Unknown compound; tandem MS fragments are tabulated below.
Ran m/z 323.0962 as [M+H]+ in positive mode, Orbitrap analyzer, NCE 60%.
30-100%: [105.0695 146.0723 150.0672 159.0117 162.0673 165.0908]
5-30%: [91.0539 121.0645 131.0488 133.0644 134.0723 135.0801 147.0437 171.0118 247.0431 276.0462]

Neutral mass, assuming [M+H]+: 323.0962 - 1.0073 = 322.0889 Da.
Elemental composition C16H16ClFN2O2 (+1.5 ppm, RDBE 9), picked from 32 formulas within 5 ppm.
Major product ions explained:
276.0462 C14H10ClFN2O+, loss of C2H7O
171.0118 C7H5ClFN2+, loss of C9H12O2
165.0908 C10H13O2+, loss of C6H4ClFN2
159.0117 C6H5ClFN2+, loss of C10H12O2
135.0801 C9H11O+, loss of C7H6ClFN2O
121.0645 C8H9O+, loss of C8H8ClFN2O; methoxybenzyl
105.0695 C8H9+, loss of C8H8ClFN2O2
Annotation: COc1cc2c(cc1OC)CN(c1ncc(Cl)cc1F)CC2, C16H16ClFN2O2
